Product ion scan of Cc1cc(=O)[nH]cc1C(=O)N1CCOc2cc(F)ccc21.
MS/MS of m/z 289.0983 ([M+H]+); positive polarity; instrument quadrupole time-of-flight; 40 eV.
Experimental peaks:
picco 136.040 int. 1.000
picco 108.045 int. 0.897
picco 80.049 int. 0.147
picco 138.055 int. 0.137
picco 152.052 int. 0.075
picco 120.045 int. 0.069
picco 110.060 int. 0.068
picco 92.050 int. 0.055
picco 124.056 int. 0.039
picco 244.079 int. 0.037
